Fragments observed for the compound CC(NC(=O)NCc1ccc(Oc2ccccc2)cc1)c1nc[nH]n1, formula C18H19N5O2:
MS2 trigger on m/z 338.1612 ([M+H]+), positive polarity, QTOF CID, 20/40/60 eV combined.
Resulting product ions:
# Large (over 30%)
96.0559 [C4H6N3+], 113.0826 [C4H9N4+], 183.0812 [C13H11O+]
# Medium (5 to 30%)
77.0387 [C6H5+], 107.0494 [C7H7O+], 153.0705 [C12H9+], 154.0772 [C12H10+], 155.0860 [C12H11+]
# Small (up to 5%)
115.0543, 127.0548, 128.0620, 129.0702
